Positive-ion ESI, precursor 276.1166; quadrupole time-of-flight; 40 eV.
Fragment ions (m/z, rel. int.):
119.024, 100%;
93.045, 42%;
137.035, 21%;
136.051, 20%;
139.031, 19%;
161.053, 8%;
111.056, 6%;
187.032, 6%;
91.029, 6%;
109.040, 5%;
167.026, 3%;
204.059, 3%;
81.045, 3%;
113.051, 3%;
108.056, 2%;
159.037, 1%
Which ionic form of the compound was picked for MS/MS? [M+H]+
Suggest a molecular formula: C11H15F2N3O3
Can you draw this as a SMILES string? CC(C)(CO)NC(=O)Nc1ccc(OC(F)F)nc1
